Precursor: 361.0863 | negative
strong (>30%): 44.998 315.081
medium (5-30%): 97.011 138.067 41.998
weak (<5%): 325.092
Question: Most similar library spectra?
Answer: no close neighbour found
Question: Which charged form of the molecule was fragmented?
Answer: [M+HCOO]-
Question: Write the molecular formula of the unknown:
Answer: C16H16N2O3S
Question: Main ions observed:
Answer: 315.081 C16H15N2O3S-; 97.011 C5H5S-; 41.998 CNO-
Question: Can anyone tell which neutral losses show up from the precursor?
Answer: CH2O2 (formic acid from the adduct) to 315.081
Question: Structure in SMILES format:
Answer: Cc1csc(C(=O)NCc2ccc(-c3c(C)noc3C)o2)c1
Question: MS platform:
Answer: Orbitrap ID-X
Question: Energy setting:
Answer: stepped or merged NCE 15/20/60
